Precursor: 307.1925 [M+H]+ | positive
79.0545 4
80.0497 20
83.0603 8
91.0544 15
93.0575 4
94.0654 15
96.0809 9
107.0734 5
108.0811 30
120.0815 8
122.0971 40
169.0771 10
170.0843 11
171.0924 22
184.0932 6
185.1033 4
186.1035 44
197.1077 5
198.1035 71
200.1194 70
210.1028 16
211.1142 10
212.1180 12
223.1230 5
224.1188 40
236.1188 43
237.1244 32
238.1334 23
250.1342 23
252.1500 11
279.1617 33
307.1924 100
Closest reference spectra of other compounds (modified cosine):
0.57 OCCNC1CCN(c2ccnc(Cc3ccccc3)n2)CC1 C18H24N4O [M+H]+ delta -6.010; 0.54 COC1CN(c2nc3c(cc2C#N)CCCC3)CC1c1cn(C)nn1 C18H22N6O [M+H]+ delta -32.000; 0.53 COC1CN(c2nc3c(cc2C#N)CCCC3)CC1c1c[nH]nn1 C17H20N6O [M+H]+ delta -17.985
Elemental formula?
C19H22N4
Annotate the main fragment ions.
236.1188 C15H14N3+, 200.1194 C12H14N3+, 198.1035 C12H12N3+, 186.1035 C11H12N3+, 122.0971 C8H12N+
How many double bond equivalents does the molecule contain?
11
Proposed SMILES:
c1ccc(Cc2nccc(N3CC4CC3CN4C3CC3)n2)cc1
Instrument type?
Bruker timsTOF Pro 2
Energy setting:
40 eV
CCS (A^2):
179.9
